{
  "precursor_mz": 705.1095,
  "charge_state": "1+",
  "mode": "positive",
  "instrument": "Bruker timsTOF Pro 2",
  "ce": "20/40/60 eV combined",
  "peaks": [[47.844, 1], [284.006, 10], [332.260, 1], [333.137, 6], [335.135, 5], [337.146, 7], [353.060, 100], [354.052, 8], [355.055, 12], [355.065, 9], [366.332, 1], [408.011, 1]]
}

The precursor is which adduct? [2M+H]+
Composition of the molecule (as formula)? C13H13ClN6O2S
